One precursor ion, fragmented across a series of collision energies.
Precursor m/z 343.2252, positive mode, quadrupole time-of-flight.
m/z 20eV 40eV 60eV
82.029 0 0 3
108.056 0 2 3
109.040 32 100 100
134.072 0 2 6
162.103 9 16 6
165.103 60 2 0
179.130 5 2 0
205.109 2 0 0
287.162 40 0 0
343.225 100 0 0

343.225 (C18H27N6O+) is most intense at low collision energy but is overtaken by 109.040 (C5H5N2O+) at high collision energy.
In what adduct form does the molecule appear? [M+H]+
What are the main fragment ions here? 287.162 C14H19N6O+, 165.103 C9H13N2O+, 162.103 C9H12N3+, 109.040 C5H5N2O+
Q: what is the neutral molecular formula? C18H26N6O
Structure, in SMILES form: Cc1c(C(=O)NC2CCCN(c3ncccn3)C2)cnn1C(C)(C)C
